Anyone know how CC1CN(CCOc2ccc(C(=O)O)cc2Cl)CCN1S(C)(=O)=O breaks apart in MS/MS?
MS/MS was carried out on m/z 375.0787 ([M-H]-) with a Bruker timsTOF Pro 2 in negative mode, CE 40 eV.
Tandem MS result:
**intense (30-100%)** 126.995 [C6H4ClO-]
**moderate (5-30%)** 63.959; 78.985 [CH3O2S-]; 161.073; 177.071
**faint (0-5%)** 134.037; 262.130
CCS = 200.7
